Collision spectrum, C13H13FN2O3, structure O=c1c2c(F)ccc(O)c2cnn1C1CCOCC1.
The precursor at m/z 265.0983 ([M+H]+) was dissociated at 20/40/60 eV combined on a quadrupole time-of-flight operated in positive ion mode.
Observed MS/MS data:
dominant: 181.0414, 193.0414 | intermediate: 83.0300, 111.0246, 152.0273, 164.0152, 166.0303, 265.0990
